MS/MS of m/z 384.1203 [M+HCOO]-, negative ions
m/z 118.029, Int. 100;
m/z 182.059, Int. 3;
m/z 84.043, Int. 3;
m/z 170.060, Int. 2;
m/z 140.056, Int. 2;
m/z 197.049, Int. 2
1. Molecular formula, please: C18H17N3O4
2. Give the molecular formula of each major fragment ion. 118.029 C7H4NO-
3. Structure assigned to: 1-{5-[(2-cyanophenoxy)methyl]furan-2-carbonyl}-N-methylazetidine-3-carboxamide
4. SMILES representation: c1(COc2ccccc2C#N)ccc(C(=O)N2CC(C(=O)NC)C2)o1
5. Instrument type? Bruker timsTOF Pro 2
6. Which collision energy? 40 eV
7. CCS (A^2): 188.7
